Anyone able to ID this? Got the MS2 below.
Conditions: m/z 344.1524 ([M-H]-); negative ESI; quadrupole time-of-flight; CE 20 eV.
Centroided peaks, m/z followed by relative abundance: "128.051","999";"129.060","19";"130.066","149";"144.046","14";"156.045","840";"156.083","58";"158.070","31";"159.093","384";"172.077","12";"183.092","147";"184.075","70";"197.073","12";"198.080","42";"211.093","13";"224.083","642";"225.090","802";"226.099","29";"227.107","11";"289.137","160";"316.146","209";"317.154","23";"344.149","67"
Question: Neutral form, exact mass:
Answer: 345.1590
Question: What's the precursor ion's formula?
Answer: C20H18N5O-
Question: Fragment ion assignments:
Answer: 225.090 C13H11N3O-, 156.045 C10H6NO-, 128.051 C9H6N-
Question: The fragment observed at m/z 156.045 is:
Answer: C10H6NO-
Question: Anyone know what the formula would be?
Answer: C20H19N5O
Question: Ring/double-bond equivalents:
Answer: 14
Question: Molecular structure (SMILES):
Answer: CC(C)(C#N)c1ccc(NC(=O)c2cn(Cc3ccccc3)nn2)cc1
